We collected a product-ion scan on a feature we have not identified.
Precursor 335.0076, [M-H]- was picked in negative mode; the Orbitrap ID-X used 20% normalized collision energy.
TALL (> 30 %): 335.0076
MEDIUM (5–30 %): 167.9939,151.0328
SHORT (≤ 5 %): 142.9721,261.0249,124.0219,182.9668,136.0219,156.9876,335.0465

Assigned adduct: [M-H]-. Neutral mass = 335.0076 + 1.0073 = 336.0149 Da.
Elemental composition C15H13ClN2OS2 (-2.7 ppm, RDBE 10), picked from 61 formulas within 5 ppm.
Candidate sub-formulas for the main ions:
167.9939 C7H6NS2-, loss of C8H6ClNO
142.9721 C6H4ClS-, loss of C9H8N2OS
124.0219 C6H6NS-, loss of C9H6ClNOS
Everything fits Cc1sc(NC(=O)CSc2ccc(Cl)cc2)c(C#N)c1C, a C15H13ClN2OS2 molecule.
